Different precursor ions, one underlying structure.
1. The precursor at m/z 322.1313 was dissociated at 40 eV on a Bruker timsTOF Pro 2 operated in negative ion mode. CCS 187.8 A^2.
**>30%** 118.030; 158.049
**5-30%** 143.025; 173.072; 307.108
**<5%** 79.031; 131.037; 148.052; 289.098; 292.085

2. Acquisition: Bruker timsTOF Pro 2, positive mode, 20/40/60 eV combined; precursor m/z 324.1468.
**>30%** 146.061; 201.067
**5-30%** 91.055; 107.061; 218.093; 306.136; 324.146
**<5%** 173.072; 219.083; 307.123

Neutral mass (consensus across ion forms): 323.1386 from 322.1313 as [M-H]-; 323.1395 from 324.1468 as [M+H]+
{"formula": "C17H17N5O2", "fragments": "from the [M-H]- precursor, 307.108 C16H13N5O2-; 173.072 C10H9N2O-; 148.052 C7H6N3O-; 79.031 C4H3N2-", "smiles": "COc1ccc(-c2cc(C(=O)NC(C)c3cnccn3)[nH]n2)cc1"}
